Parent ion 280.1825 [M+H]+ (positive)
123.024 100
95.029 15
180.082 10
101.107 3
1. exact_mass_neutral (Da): 279.1747
2. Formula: C15H22FN3O
3. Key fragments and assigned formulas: 180.082 C10H11FNO+, 123.024 C7H4FO+, 101.107 C5H13N2+, 95.029 C6H4F+
4. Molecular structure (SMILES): N(CC(C)N1CCN(C)CC1)C(=O)c1cccc(F)c1
5. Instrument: Bruker timsTOF Pro 2
6. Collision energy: 40 eV
7. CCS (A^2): 164.9
